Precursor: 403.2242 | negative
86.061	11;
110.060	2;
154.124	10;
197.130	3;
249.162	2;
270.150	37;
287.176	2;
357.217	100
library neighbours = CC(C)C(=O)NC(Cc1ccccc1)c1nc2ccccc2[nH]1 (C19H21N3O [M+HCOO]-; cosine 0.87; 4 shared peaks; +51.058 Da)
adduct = [M+HCOO]-
formula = C21H30N2O3
fragments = 357.217 C21H29N2O3-, 270.150 C17H20NO2-, 154.124 C9H16NO-, 86.061 C4H8NO-
groups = amide; benzene ring; piperidine
name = 1-(2-methylpropanoyl)-N-(4-phenyloxan-4-yl)piperidine-4-carboxamide
smiles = CC(C)C(=O)N1CCC(C(=O)NC2(c3ccccc3)CCOCC2)CC1
instrument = Bruker timsTOF Pro 2
collision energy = 40 eV
ccs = 203.4
